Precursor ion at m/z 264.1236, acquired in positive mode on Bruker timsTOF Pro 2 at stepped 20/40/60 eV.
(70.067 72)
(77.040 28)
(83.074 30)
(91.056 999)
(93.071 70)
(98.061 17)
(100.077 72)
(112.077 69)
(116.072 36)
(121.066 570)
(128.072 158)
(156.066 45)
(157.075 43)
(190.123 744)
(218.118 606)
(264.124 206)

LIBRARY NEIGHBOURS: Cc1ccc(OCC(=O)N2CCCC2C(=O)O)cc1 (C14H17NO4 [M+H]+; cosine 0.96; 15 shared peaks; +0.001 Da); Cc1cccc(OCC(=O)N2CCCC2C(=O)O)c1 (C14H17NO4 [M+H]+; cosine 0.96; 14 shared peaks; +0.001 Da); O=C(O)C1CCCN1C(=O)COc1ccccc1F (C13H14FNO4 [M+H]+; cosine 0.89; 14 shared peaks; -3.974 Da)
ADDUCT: [M+H]+
NEUTRAL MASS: 263.1158
CANDIDATE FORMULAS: C14H17NO4 (+2.1 ppm), C7H14F5N5 (-2.3 ppm), C14H18ClN3 (-9.9 ppm); 15 CHNOPSFCl formulas within 10 ppm
FORMULA: C14H17NO4
RDBE: 7
SMILES: Cc1ccccc1OCC(=O)N1CCCC1C(=O)O
